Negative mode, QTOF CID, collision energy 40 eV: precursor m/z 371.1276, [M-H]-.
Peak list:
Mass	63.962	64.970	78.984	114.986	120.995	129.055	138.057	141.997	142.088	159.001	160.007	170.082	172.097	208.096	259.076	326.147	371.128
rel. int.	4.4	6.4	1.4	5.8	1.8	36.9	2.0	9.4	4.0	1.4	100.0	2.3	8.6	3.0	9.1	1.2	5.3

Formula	C16H24N2O6S
Smiles	O=C(C1CCOCC1)N1CCOC(CS(=O)(=O)NCc2ccco2)C1
